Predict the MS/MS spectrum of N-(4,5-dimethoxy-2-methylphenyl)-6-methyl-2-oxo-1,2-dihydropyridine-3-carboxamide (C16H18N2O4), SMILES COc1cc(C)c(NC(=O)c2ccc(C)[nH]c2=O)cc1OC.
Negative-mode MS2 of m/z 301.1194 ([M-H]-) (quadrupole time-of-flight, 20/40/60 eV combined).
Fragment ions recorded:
SMALL at m/z 109.030,151.064 [C8H9NO2-].
MEDIUM at m/z 108.046 [C6H6NO-],225.067 [C13H9N2O2-],253.063 [C14H9N2O3-].
LARGE at m/z 136.040 [C7H6NO2-],271.073 [C14H11N2O4-],286.096 [C15H14N2O4-],301.119 [C16H17N2O4-].
